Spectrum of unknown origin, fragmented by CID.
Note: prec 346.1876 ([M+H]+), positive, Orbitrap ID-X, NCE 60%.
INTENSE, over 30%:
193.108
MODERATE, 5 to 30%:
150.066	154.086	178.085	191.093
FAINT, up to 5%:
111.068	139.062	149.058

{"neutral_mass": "345.1801", "precursor_ion": "C17H24N5O3+", "fragments": "193.108 C9H13N4O+; 191.093 C9H11N4O+; 178.085 C8H10N4O+; 154.086 C8H12NO2+; 150.066 C7H8N3O+; 149.058 C7H7N3O+", "formula": "C17H23N5O3", "rdbe": "9", "groups": "methoxy, urea, benzene ring, pyrimidine", "smiles": "N(C(=O)Nc1c(C)nc(N(C)C)nc1C)c1cc(OC)cc(OC)c1"}
